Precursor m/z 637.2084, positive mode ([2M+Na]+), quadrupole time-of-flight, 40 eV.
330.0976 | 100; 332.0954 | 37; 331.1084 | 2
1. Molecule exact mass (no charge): 307.1088
2. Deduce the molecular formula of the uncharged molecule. C15H18ClN3O2
3. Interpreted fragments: 330.0976 C15H18ClN3NaO2+
4. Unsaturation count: 8
